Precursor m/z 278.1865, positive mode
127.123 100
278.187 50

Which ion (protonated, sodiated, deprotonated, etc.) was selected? [M+H]+. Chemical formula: C15H23N3O2. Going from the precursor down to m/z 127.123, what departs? C8H9NO2. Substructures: amide, phenol, tertiary amine, benzene ring, piperazine. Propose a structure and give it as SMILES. CC(C(=O)NCc1cccc(O)c1)N1CCN(C)CC1. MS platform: Orbitrap ID-X. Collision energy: NCE 20%.
